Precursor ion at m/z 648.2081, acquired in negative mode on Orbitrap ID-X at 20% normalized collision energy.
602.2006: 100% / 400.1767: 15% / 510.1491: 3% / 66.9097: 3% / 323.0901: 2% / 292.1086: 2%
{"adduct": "[M+HCOO]-", "neutral_mass": "603.2093", "formula": "C32H28F3N5O4", "groups": "amide, benzene ring, pyridine, pyrimidine, trifluoromethyl", "smiles": "CCOc1ccc(-n2c(C(C)N(Cc3cccnc3)C(=O)Cc3ccc(OC(F)(F)F)cc3)nc3ncccc3c2=O)cc1"}
